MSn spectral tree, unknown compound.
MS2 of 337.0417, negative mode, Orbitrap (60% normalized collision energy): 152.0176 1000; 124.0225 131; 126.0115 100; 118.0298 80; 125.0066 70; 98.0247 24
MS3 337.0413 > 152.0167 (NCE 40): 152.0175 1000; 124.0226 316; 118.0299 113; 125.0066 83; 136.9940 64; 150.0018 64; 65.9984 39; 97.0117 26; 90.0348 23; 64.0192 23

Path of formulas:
C15H14ClN2O3S- -(C8H8ClNO2)-> C7H6NOS-
How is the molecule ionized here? [M-H]-
Give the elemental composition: C15H15ClN2O3S
Structure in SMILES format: COC(=O)c1c(NC(=O)Nc2cccc(Cl)c2)sc(C)c1C
Assigned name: methyl 2-{[(3-chloroanilino)carbonyl]amino}-4,5-dimethyl-3-thiophenecarboxylate
